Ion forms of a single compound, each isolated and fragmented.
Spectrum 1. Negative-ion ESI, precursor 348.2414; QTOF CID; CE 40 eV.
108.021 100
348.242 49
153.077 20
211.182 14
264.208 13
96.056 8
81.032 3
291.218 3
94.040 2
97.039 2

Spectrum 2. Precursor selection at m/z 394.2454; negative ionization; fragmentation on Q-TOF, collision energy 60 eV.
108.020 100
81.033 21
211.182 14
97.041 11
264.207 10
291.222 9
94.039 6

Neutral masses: 349.2487 from 348.2414 as [M-H]-, 349.2472 from 394.2454 as [M+HCOO]-.
Question: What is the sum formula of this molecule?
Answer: C18H31N5O2
Question: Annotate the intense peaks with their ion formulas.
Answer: from the [M-H]- precursor, 211.182 C12H23N2O-; 153.077 C6H9N4O-; 108.021 C4H2N3O-; 96.056 C4H6N3-
Question: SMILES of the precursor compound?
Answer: CNC(=O)Cn1cc(NC(=O)CNC2CCCCC2C(C)(C)C)cn1
